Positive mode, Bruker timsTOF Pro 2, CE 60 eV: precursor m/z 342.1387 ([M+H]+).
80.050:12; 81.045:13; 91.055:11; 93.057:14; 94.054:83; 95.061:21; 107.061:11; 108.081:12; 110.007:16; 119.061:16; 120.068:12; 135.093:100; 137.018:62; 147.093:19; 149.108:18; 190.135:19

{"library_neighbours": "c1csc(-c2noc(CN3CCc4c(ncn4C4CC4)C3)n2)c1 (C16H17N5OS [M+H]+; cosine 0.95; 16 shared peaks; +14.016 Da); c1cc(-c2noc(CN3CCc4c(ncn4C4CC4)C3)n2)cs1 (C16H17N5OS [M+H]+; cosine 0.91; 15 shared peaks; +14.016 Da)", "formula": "C17H19N5OS", "fragments": "137.018 C6H5N2S+, 135.093 C8H11N2+, 94.054 C5H6N2+", "smiles": "CC(c1nc(-c2cccs2)no1)N1CCc2c(ncn2C2CC2)C1", "name": "5-(1-{1-cyclopropyl-1H,4H,5H,6H,7H-imidazo[4,5-c]pyridin-5-yl}ethyl)-3-(thiophen-2-yl)-1,2,4-oxadiazole"}
